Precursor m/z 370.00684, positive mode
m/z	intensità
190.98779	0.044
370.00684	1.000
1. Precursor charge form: [M+H]+
2. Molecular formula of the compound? C14H7Cl2F2N5O
3. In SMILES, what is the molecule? O=c1c(Cl)c(Cl)cnn1-c1cc(Nc2c(F)cccc2F)ncn1
4. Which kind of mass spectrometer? Orbitrap ID-X
5. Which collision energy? NCE 20%
